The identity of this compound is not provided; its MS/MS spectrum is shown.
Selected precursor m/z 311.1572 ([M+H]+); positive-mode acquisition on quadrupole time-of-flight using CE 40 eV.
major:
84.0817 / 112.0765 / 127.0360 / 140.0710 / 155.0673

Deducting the [M+H]+ adduct from the precursor gives 311.1572 - 1.0073 = 310.1499 Da.
Taking C16H20F2N2O2 from the 28 candidates at 10 ppm (+2.1 ppm error, RDBE 7).
Assign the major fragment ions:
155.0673 C9H9F2+, loss of C7H12N2O2
140.0710 C7H10NO2+, loss of C9H11F2N
112.0765 C6H10NO+, loss of C10H11F2NO
84.0817 C5H10N+, loss of C11H11F2NO2; tetrahydropyridinium (piperidine type)
Structure: CC(C)(NC(=O)CN1CCCCC1=O)c1ccc(F)c(F)c1 (C16H20F2N2O2).
